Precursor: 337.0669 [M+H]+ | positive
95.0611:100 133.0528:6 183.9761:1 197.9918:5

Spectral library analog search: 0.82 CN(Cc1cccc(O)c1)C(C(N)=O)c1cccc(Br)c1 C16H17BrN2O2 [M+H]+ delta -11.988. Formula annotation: C14H17BrN4O. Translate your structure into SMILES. CN(Cc1nccn1C)C(C(N)=O)c1cccc(Br)c1. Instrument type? Bruker timsTOF Pro 2. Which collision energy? 40 eV.
